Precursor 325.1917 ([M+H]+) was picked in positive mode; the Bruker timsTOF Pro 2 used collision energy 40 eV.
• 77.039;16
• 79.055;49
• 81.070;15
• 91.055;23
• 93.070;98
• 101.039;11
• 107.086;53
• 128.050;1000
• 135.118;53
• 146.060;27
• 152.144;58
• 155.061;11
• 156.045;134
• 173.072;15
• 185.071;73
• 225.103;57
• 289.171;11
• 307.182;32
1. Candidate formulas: C20H24N2O2 (+2.0 ppm), C18H29O3P (-3.1 ppm), C16H30ClFO3 (-7.2 ppm); 27 CHNOPSFCl formulas within 10 ppm
2. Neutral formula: C20H24N2O2
3. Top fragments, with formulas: 156.045 C10H6NO+; 128.050 C9H6N+; 93.070 C7H9+
4. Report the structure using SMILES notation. O=C(c1nccc2ccccc12)N1CCCC1C1CCCCC1O
